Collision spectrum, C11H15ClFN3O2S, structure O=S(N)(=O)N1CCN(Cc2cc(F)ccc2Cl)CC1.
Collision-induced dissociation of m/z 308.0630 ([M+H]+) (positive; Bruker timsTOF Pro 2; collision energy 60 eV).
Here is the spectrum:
above 30% of base peak | 143.0064 [C7H5ClF+]
5-30% | 85.0765 [C4H9N2+] 107.0294 [C7H4F+] 108.0365 [C7H5F+] 116.9906
below 5% | 83.0294
